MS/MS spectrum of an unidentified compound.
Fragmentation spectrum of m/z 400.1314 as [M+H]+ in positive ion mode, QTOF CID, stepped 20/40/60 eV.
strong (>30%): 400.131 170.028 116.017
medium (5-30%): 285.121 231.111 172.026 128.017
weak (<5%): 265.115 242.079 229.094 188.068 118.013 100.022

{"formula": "C18H20F3N3O2S", "smiles": "Cc1csc(=O)n1CCC(=O)N1CCN(c2cccc(C(F)(F)F)c2)CC1"}
